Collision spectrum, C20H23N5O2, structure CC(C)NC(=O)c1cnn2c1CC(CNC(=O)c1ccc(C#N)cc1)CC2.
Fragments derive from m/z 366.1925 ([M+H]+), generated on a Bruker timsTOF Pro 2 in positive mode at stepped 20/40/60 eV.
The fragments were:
S [over 30%]: m/z 307.1200 [C17H15N4O2+] / 289.1088 [C17H13N4O+]
M [5 to 30%]: m/z 161.0713 [C9H9N2O+] / 130.0291 [C8H4NO+] / 366.1926 [C20H24N5O2+] / 261.0777 [C15H9N4O+]
CCS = 193.9
